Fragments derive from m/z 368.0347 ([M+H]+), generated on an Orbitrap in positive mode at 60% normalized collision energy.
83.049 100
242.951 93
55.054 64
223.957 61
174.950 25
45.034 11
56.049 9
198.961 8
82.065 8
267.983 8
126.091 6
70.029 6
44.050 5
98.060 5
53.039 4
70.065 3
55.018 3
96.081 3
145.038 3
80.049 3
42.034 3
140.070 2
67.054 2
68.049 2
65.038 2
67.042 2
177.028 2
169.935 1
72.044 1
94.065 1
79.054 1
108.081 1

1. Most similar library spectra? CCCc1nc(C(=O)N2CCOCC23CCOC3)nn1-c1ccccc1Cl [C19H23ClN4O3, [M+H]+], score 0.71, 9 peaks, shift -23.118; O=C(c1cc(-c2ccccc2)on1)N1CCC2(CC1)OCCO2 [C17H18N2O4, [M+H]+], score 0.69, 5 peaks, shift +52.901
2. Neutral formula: C13H14BrN5O3
3. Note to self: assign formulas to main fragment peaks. 223.957 C6H3BrN5+, 83.049 C5H7O+, 55.054 C4H7+
4. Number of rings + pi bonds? 9
5. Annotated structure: O=C(c1nc2ncc(Br)cn2n1)N1CCOCC12CCOC2
